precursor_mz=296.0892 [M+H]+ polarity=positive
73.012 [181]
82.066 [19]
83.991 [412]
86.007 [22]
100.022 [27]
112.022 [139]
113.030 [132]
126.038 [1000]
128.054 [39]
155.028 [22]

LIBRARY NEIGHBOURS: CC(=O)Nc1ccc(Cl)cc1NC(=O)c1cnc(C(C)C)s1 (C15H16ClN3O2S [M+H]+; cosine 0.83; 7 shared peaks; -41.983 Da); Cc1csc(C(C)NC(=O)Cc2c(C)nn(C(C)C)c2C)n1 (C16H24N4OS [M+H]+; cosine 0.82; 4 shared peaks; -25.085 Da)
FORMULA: C13H17N3OS2
FRAGMENTS: 128.054 C6H10NS+, 126.038 C6H8NS+, 113.030 C5H7NS+, 112.022 C5H6NS+, 83.991 C3H2NS+
GROUPS: amide; thiazole
NAME: N-[1-(4-methyl-1,3-thiazol-2-yl)ethyl]-2-(propan-2-yl)-1,3-thiazole-5-carboxamide
SMILES: c1(C(C)NC(=O)c2cnc(C(C)C)s2)nc(C)cs1
INSTRUMENT: Bruker timsTOF Pro 2
COLLISION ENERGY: 60 eV
CCS: 172.0
